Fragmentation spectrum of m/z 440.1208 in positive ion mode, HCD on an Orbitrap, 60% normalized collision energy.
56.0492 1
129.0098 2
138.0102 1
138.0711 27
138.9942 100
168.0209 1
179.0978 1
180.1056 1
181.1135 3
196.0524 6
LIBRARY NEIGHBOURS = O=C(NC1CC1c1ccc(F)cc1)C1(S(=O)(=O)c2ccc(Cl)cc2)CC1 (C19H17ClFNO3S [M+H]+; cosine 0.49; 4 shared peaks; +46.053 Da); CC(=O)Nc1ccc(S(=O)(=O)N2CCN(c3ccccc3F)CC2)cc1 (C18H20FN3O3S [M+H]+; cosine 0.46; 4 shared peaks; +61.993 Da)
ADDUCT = [M+H]+
FORMULA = C20H23ClFN3O3S
FRAGMENTS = 196.0524 C10H11ClNO+; 181.1135 C10H14FN2+; 138.9942 C7H4ClO+; 138.0711 C8H9FN+
SMILES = O=C(NCCCS(=O)(=O)N1CCN(c2ccc(F)cc2)CC1)c1ccc(Cl)cc1
